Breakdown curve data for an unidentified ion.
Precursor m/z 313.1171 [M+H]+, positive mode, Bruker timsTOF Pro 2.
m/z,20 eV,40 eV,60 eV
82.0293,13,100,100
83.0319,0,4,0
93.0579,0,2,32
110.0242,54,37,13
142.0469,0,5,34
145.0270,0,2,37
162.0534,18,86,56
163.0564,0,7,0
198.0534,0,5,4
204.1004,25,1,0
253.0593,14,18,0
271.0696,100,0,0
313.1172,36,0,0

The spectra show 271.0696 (C12H10F3N2O2+) as the strongest signal at low energy, with 82.0293 (C4H4NO+) taking its place at high energy.
FRAGMENTS: 271.0696 C12H10F3N2O2+; 253.0593 C12H8F3N2O+; 204.1004 C10H13F3N+; 162.0534 C7H7F3N+; 145.0270 C7H4F3+; 110.0242 C5H4NO2+; 82.0293 C4H4NO+
FORMULA: C15H15F3N2O2
SMILES: CC(C)N(C(=O)Cc1ccon1)c1cccc(C(F)(F)F)c1
